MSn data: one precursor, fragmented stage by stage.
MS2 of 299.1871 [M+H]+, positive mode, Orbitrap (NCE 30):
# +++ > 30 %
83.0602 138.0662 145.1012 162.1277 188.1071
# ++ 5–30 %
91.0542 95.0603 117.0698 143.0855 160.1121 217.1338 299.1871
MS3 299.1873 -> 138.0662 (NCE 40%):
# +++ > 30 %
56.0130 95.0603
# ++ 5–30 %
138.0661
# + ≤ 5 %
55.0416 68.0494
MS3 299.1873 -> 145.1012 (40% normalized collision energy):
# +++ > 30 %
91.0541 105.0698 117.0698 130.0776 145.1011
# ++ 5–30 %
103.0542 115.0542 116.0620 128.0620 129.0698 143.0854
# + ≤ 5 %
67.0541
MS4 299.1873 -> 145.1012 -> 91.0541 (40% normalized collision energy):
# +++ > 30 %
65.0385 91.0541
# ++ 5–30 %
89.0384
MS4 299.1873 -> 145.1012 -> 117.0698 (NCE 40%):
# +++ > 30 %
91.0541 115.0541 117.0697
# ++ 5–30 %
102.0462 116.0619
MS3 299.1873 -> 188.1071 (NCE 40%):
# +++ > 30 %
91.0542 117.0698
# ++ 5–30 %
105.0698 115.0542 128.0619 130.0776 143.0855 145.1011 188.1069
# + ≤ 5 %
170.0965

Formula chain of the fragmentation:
C17H23N4O+ -(C11H15N)-> C6H8N3O+
C17H23N4O+ -(C6H10N4O)-> C11H13+ -(C4H6)-> C7H7+
C17H23N4O+ -(C6H10N4O)-> C11H13+ -(C2H4)-> C9H9+
C17H23N4O+ -(C5H9N3)-> C12H14NO+
{"formula": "C17H22N4O", "smiles": "Cn1nccc1CNC(=O)N1CCC(Cc2ccccc2)C1"}
